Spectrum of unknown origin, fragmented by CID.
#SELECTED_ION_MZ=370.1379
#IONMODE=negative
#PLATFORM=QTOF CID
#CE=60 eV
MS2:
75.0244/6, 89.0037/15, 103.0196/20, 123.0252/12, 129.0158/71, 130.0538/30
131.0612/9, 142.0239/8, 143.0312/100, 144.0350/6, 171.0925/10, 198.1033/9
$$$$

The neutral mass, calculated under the [M-H]- assumption, is 370.1379 + 1.0073 = 371.1452 Da.
Taking C20H19F2N3O2 from the 81 candidates at 10 ppm (+1.7 ppm error, RDBE 12).
Main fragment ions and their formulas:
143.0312 C7H5F2O-, loss of C13H13N3O
130.0538 C8H6N2-, loss of C12H12F2NO2
129.0158 C6H3F2O-, loss of C14H15N3O
123.0252 C7H4FO-, loss of C13H14FN3O
89.0037 C6HO-, loss of C14H17F2N3O
Record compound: 3-(1H-1,3-benzodiazol-2-yl)-N-(4,6-difluoro-2,3-dihydro-1-benzofuran-3-yl)-2,2-dimethylpropanamide [C20H19F2N3O2] CC(C)(Cc1nc2ccccc2[nH]1)C(=O)NC1COc2cc(F)cc(F)c21
